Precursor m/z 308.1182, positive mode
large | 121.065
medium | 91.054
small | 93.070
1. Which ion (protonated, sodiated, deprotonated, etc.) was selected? [M+H]+
2. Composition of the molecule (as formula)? C13H17N5O2S
3. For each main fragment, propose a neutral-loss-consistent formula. 121.065 C8H9O+, 93.070 C7H9+, 91.054 C7H7+
4. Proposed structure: COc1ccccc1CN(C)C(=O)CSc1nnnn1C
5. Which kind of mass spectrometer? Bruker timsTOF Pro 2
6. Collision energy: 20 eV
7. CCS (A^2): 166.8
